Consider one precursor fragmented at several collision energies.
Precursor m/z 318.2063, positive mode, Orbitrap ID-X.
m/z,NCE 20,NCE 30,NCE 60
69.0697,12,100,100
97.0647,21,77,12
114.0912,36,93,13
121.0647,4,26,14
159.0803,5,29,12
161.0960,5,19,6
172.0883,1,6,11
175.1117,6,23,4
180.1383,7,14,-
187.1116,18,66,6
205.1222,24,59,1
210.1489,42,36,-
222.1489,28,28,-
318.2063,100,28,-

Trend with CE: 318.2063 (C19H28NO3+) dominant early, 69.0697 (C5H9+) dominant late.
Q: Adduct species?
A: [M+H]+
Q: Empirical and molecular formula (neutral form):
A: C19H27NO3
Q: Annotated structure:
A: COc1ccccc1C1(CNC(=O)C2CCCC2)CCOCC1
